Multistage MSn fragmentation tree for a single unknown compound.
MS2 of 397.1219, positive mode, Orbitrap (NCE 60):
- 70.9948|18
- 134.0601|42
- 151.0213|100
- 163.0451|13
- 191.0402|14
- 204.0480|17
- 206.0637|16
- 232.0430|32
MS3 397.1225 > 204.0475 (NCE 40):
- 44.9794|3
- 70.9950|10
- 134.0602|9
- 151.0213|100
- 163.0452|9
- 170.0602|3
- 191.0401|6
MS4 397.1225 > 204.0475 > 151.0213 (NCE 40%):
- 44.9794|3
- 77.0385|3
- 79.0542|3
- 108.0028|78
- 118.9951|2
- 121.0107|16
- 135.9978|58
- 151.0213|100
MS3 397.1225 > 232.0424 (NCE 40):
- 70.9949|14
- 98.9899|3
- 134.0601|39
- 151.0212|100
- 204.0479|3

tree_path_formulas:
C21H21N2O4S+ -(C10H11NO3)-> C11H10NOS+ -(C3H3N)-> C8H7OS+
C21H21N2O4S+ -(C9H11NO2)-> C12H10NO2S+
Question: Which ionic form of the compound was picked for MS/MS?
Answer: [M+H]+
Question: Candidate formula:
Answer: C21H20N2O4S
Question: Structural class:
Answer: Amino acids, peptides, and analogues
Question: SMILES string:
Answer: COc1cccc(-c2nc(C)c(C(=O)NC(Cc3ccccc3)C(=O)O)s2)c1
Question: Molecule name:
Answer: EiM08-12838
